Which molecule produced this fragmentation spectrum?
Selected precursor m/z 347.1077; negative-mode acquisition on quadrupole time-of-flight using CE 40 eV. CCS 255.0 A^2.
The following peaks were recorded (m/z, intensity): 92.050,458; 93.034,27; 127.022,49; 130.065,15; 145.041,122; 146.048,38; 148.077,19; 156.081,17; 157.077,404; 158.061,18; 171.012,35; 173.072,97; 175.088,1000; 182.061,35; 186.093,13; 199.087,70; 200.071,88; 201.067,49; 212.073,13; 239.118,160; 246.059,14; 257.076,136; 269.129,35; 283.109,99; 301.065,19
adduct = [M-H]-
formula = C17H20N2O4S
smiles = O=C(CC1(C(=O)O)CCSC1)Nc1ccccc1C(=O)NC1CC1
